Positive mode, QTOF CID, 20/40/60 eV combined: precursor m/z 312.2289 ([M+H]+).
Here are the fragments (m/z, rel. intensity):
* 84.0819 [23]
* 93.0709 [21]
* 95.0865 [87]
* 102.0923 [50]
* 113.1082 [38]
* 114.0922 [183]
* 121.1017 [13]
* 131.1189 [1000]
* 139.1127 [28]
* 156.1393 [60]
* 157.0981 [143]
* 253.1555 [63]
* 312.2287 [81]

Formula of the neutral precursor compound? C16H29N3O3
DBE: 4
Can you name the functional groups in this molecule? amide, urea
Please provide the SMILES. CCCNC(=O)CCNC(=O)NC1CCCC12CCOCC2
